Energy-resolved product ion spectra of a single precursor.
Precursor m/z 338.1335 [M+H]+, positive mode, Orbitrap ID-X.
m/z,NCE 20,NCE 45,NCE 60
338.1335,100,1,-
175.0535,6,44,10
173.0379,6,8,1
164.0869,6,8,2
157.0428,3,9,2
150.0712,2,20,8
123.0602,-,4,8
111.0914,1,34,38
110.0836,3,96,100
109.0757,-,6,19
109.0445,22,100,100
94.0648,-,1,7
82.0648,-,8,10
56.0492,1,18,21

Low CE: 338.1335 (C16H21FN3O2S+) most intense. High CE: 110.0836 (C6H10N2+) most intense.
1. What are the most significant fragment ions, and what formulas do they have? 175.0535 C6H11N2O2S+, 150.0712 C9H9FN+, 111.0914 C6H11N2+, 110.0836 C6H10N2+, 109.0757 C6H9N2+, 109.0445 C7H6F+, 56.0492 C3H6N+
2. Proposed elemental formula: C16H20FN3O2S
3. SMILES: c1cccc(F)c1CN(C1CC1)S(=O)(=O)c1c(C)nn(C)c1C
